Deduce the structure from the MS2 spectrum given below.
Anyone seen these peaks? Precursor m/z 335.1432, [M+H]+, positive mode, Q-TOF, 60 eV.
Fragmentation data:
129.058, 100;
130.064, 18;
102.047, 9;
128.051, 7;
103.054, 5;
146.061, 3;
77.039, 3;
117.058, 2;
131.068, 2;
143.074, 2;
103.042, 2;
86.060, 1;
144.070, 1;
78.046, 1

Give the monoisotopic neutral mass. 334.1351. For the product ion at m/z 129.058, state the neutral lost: C8H16NO3S. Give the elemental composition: C17H22N2O3S. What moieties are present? sulfonamide; benzene ring; pyridine; morpholine. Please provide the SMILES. CC(C)CC1COCCN1S(=O)(=O)c1cccc2ncccc12.
